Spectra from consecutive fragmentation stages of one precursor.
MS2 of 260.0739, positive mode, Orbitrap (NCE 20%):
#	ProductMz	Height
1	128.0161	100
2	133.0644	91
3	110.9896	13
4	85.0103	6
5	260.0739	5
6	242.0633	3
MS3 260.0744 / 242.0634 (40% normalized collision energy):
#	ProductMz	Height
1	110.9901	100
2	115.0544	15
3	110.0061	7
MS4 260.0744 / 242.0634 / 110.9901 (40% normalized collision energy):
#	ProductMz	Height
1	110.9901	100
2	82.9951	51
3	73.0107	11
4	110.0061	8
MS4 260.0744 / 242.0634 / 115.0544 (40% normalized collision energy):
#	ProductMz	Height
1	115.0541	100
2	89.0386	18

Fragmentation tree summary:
C14H14NO2S+, minus H2O gives C14H12NOS+, minus C9H9N gives C5H3OS+
C14H14NO2S+, minus H2O gives C14H12NOS+, minus C5H5NOS gives C9H7+
Question: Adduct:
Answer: [M+H]+
Question: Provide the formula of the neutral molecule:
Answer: C14H13NO2S
Question: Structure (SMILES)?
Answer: O=C(NC1c2ccccc2CC1O)c1ccsc1
